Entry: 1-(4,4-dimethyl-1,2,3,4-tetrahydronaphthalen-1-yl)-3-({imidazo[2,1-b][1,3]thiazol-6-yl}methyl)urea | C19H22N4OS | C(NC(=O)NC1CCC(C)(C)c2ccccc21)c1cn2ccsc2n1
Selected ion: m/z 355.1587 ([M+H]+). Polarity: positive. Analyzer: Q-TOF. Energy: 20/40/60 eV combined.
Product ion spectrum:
111.001 (0.082) | 115.055 (0.034) "C9H7+" | 117.070 (0.259) "C9H9+" | 137.017 (1.000) "C6H5N2S+" | 154.044 (0.497) "C6H8N3S+" | 159.117 (0.193) "C12H15+" | 197.050 (0.129) "C7H9N4OS+"
Collision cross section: 190.4
